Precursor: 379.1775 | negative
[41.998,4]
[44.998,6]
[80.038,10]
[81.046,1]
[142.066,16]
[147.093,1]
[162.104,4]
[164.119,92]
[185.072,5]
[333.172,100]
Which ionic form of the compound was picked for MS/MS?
[M+HCOO]-
Give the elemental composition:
C20H22N4O
Assigned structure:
O=C(c1ccc(-c2ccccc2)[nH]1)N1CCC(Cc2ncc[nH]2)CC1
Instrument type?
Orbitrap ID-X, MSn scans merged into one pseudo-MS2
CE:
stepped or merged NCE 15/20/40/60
